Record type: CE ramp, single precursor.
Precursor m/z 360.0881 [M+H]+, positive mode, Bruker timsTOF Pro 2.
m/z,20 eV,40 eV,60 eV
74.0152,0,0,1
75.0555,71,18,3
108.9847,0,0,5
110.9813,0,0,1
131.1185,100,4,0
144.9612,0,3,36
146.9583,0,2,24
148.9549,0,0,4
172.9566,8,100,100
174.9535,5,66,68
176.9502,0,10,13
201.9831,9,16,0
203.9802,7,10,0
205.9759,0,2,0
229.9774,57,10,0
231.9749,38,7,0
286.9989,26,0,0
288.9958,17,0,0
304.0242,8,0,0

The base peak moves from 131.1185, C6H15N2O+, at the lowest energy to 172.9566, C7H3Cl2O+, at the highest.
1. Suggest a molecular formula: C15H19Cl2N3O3
2. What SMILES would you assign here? CC(C)(C)NC(=O)CNC(=O)CNC(=O)c1ccc(Cl)c(Cl)c1
